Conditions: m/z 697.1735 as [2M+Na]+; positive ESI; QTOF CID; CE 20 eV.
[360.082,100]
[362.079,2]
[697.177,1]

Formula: C15H19N3O2S2
